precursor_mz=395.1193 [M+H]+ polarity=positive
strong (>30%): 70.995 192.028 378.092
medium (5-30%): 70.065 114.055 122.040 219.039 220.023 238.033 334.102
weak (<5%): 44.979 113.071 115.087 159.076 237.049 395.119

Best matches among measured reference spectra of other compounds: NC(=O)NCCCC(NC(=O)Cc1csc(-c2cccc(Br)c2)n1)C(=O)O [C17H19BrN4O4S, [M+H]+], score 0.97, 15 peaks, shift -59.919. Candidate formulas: C18H15FN8S (-1.1 ppm), C22H19ClF4 (+2.2 ppm), C16H24ClFN2O4S (-2.3 ppm), C17H19FN4O4S (+2.3 ppm); 93 CHNOPSFCl formulas within 5 ppm. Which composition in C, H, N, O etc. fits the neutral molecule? C17H19FN4O4S. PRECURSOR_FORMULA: C17H20FN4O4S+. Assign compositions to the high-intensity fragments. 378.092 C17H17FN3O4S+, 219.039 C11H8FN2S+, 192.028 C10H7FNS+. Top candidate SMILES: NC(=O)NCCCC(NC(=O)Cc1csc(-c2ccccc2F)n1)C(=O)O. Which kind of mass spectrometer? Orbitrap ID-X. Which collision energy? merged NCE 20/30/60.
